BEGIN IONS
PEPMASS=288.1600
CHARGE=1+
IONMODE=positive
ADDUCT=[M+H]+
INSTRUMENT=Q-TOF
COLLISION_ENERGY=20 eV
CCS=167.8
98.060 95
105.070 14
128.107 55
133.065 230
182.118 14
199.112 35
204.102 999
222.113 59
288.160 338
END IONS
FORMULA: C17H21NO3
GROUPS: amide; benzene ring; morpholine
SMILES: O=C(C1CCc2ccccc2O1)N1CCOCC12CCC2
NAME: 5-(3,4-dihydro-2H-1-benzopyran-2-carbonyl)-8-oxa-5-azaspiro[3.5]nonane
